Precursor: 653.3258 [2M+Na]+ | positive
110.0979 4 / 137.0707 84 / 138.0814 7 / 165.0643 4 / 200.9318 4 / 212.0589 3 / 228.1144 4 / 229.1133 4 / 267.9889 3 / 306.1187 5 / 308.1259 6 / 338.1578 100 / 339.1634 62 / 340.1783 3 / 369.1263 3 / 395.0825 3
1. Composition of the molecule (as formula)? C16H21N5O2
2. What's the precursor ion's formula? C32H42N10NaO4+
3. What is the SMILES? O=C(CCCn1cccn1)N1CCCC1c1noc(C2CC2)n1
4. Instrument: Bruker timsTOF Pro 2
5. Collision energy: 60 eV
6. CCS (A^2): 244.6
